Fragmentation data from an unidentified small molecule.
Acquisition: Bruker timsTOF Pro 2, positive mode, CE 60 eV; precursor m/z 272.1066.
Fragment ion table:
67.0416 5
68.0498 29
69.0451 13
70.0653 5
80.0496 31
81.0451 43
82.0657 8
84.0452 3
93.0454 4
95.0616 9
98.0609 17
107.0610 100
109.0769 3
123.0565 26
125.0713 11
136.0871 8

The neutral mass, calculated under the [M+H]+ assumption, is 272.1066 - 1.0073 = 271.0993 Da.
Elemental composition C11H17N3O3S (+1.0 ppm, RDBE 5), picked from 29 formulas within 10 ppm.
Working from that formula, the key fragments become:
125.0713 C6H9N2O+, loss of C5H9NO2S
123.0565 C6H7N2O+, loss of C5H11NO2S
107.0610 C6H7N2+, loss of C5H11NO3S
98.0609 C5H8NO+, loss of C6H10N2O2S
95.0616 C5H7N2+, loss of C6H11NO3S
81.0451 C4H5N2+, loss of C7H13NO3S
80.0496 C5H6N+, loss of C6H12N2O3S
69.0451 C3H5N2+, loss of C8H13NO3S
68.0498 C4H6N+, loss of C7H12N2O3S
Fragmentation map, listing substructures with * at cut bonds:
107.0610 *CC(*)Cn1cccn1
98.0609 *CC1CN(*)CCO1
95.0616 *C(*)Cn1cccn1
81.0451 *Cn1cccn1
Structure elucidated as O=S(=O)(C1CC1)N1CCOC(Cn2cccn2)C1; its formula is C11H17N3O3S.
